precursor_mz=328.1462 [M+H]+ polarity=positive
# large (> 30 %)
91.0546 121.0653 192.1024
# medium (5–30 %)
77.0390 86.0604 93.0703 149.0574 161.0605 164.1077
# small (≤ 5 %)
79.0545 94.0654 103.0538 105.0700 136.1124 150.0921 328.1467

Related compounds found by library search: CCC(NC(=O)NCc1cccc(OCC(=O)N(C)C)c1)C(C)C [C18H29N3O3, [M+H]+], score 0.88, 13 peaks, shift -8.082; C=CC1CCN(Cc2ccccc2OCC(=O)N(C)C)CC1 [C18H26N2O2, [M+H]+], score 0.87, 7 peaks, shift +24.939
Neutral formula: C18H18FN3O2
Hydrogen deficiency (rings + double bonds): 11
Structure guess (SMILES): O(CC(=O)N(C)C)c1cccc(CNc2cccc(F)c2C#N)c1
Instrument: Bruker timsTOF Pro 2
Which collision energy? 20/40/60 eV combined
Collision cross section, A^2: 171.8
